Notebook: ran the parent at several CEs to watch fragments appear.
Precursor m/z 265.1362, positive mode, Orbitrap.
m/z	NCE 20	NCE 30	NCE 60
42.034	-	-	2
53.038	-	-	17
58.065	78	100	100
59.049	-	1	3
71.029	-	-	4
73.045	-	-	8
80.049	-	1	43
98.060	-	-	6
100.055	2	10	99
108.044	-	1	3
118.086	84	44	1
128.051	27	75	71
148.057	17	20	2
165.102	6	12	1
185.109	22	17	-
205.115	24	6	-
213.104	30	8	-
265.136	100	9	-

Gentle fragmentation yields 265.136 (C11H19F2N2O3+) as the main ion, while stronger fragmentation makes 58.065 (C3H8N+) the main ion.
- Ionization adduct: [M+H]+
- Top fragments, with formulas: 213.104 C10H14FN2O2+; 205.115 C9H15F2N2O+; 185.109 C9H14FN2O+; 165.102 C9H13N2O+; 148.057 C6H8F2NO+; 128.051 C6H7FNO+; 118.086 C5H12NO2+; 100.055 C5H7FN+
- What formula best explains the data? C11H18F2N2O3
- SMILES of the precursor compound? CCC(NC(=O)C1CCNCC1(F)F)C(=O)OC
